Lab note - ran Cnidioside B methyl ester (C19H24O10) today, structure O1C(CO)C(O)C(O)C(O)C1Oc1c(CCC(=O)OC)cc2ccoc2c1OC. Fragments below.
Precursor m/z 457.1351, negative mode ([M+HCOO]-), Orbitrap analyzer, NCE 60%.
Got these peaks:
intense (> 30 %): 44.9978 | moderate (5–30 %): 202.0263 | faint (≤ 5 %): 121.0292, 174.0318, 217.0495
